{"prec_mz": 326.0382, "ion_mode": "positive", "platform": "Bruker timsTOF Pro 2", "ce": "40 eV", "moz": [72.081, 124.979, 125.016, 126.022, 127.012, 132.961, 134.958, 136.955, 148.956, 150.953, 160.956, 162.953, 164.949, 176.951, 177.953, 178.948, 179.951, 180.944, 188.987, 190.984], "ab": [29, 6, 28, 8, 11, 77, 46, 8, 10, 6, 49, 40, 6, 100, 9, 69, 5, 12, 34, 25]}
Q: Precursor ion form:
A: [M+H]+
Q: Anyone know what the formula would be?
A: C12H17Cl2NO3S
Q: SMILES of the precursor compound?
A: CCOc1cc(Cl)c(S(=O)(=O)N(CC)CC)cc1Cl
